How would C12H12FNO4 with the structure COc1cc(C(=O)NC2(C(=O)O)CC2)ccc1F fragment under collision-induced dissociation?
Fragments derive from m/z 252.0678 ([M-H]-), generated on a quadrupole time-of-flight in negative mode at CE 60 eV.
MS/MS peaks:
- large (over 30%): 89.003 [C6HO-]	90.011 [C6H2O-]	110.017 [C6H3FO-]
- medium (5 to 30%): 109.010 [C6H2FO-]	164.016 [C8H3FNO2-]
